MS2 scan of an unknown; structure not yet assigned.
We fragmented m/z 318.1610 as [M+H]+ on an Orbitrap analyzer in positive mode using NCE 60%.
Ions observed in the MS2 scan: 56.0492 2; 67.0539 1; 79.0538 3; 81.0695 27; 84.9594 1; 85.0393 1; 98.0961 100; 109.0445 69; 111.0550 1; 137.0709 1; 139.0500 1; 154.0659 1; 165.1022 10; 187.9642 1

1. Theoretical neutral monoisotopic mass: 317.1540
2. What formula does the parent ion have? C17H21FN3O2+
3. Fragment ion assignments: 165.1022 C9H13N2O+, 109.0445 C7H6F+, 98.0961 C6H12N+, 81.0695 C6H9+
4. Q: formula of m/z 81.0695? C6H9+
5. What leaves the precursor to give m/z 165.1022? C8H8FNO
6. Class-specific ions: 109.0445 = fluorobenzyl
7. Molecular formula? C17H20FN3O2
8. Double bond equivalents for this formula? 9
9. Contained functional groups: amide; benzene ring; aryl fluoride
10. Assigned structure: Cc1noc(C2(NC(=O)Cc3ccc(F)cc3)CCCCC2)n1
